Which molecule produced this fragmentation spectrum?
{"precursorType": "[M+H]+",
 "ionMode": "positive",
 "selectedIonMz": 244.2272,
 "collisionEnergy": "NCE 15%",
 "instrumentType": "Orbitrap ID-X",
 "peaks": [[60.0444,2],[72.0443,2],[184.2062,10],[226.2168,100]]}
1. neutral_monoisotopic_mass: 243.2198
2. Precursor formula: C14H30NO2+
3. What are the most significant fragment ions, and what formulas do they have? 226.2168 C14H28NO+; 184.2062 C12H26N+
4. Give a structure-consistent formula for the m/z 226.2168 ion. C14H28NO+
5. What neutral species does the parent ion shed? H2O (water) to 226.2168
6. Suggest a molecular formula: C14H29NO2
7. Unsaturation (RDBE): 1
8. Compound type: Organooxygen compounds / Alcohols and polyols
9. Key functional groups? amide, alcohol, long alkyl chain
10. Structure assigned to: N-(10-hydroxy-10-methylundecyl)acetamide
11. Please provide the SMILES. CC(=O)NCCCCCCCCCC(C)(C)O
